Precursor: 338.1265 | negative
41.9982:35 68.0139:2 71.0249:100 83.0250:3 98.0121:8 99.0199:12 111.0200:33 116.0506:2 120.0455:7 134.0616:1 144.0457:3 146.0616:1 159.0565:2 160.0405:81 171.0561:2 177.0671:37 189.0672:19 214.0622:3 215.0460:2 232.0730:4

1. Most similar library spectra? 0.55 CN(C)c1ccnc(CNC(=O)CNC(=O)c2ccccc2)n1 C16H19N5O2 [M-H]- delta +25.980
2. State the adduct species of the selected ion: [M-H]-
3. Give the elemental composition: C17H17N5O3
4. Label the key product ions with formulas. 177.0671 C9H9N2O2-; 160.0405 C9H6NO2-; 111.0200 C4H3N2O2-; 71.0249 C2H3N2O-; 41.9982 CNO-
5. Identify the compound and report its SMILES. Cn1cccc1-c1noc(CNC(=O)CNC(=O)c2ccccc2)n1
6. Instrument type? Orbitrap ID-X
7. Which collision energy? NCE 30%
